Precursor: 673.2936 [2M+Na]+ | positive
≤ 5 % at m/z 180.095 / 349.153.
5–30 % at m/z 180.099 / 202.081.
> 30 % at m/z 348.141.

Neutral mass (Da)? 325.1514. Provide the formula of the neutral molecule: C15H18F3N5. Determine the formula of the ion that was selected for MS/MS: C30H36F6N10Na+. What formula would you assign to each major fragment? 348.141 C15H18F3N5Na+. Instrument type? Bruker timsTOF Pro 2. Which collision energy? stepped 20/40/60 eV. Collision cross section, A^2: 244.3.
